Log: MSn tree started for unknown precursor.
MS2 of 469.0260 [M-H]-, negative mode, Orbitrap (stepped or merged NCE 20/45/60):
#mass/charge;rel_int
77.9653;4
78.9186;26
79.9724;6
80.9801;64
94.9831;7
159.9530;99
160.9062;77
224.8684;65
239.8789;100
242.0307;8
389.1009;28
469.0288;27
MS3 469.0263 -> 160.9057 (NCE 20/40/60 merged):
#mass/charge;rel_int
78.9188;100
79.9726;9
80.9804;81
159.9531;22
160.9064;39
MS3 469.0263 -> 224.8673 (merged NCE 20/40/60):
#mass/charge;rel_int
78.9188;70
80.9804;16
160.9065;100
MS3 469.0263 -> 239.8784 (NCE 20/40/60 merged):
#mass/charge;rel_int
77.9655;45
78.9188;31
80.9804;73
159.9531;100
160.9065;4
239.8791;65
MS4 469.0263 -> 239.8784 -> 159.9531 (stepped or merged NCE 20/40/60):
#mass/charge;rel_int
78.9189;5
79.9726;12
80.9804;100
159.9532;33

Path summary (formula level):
C19H22BrN2O3S2- -(C15H20N2O3S)-> C4H2BrS-
C19H22BrN2O3S2- -(C15H20N2O)-> C4H2BrO2S2-
C19H22BrN2O3S2- -(C15H19NO)-> C4H3BrNO2S2- -(BrH)-> C4H2NO2S2-
{"formula": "C19H23BrN2O3S2", "smiles": "Cc1ccccc1CNC(=O)C1(C)CCN(S(=O)(=O)c2ccc(Br)s2)CC1", "name": "1-[(5-BROMOTHIOPHEN-2-YL)SULFONYL]-4-METHYL-N-[(2-METHYLPHENYL)METHYL]PIPERIDINE-4-CARBOXAMIDE"}
